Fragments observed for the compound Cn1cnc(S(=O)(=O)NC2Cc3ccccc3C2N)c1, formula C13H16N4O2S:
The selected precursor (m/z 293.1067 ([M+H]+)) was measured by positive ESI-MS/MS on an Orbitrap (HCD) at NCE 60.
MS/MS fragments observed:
strong (>30%): 83.0600 103.0538 130.0648
medium (5-30%): 42.0337 54.0336 81.0444 82.0522 97.0393 131.0726 145.0063
weak (<5%): 87.9848 98.0472 162.0329
